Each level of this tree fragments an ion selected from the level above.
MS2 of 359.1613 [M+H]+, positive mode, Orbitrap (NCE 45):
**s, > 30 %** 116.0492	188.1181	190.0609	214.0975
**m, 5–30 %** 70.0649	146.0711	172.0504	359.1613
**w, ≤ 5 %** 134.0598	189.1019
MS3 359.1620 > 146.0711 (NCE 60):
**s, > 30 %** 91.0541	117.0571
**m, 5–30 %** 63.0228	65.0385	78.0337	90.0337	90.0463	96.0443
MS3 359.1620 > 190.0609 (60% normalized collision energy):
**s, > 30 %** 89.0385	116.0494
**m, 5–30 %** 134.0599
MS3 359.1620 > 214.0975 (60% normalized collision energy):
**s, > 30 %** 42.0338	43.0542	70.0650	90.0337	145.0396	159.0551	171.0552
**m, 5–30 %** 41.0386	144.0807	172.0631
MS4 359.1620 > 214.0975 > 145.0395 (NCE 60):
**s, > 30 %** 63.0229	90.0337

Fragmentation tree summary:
C20H19N6O+ -(C12H11N3O)-> C8H8N3+
C20H19N6O+ -(C8H7N3)-> C12H12N3O+
FORMULA: C20H18N6O
SMILES: Cc1ncn(-c2ccc(NC(=O)c3cc(-c4ccccn4)n[nH]3)cc2)c1C
